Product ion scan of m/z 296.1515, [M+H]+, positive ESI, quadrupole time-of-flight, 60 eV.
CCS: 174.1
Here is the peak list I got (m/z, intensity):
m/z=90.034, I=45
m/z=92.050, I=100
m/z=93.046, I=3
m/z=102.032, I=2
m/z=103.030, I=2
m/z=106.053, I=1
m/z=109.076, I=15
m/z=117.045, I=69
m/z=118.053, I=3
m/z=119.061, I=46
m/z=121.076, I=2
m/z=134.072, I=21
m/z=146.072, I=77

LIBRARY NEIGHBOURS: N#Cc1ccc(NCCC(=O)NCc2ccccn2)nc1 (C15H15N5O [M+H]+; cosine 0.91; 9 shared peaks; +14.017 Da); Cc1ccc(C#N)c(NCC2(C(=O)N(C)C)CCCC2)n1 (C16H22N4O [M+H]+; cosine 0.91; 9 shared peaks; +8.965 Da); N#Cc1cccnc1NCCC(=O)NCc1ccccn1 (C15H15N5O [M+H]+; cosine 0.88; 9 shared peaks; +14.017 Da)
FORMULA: C16H17N5O
PRECURSOR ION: C16H18N5O+
FRAGMENTS: 146.072 C8H8N3+; 134.072 C7H8N3+; 119.061 C7H7N2+; 117.045 C7H5N2+; 109.076 C6H9N2+; 92.050 C6H6N+; 90.034 C6H4N+
SMILES: n1c(C)ccc(C#N)c1NCCC(=O)NCc1ccccn1
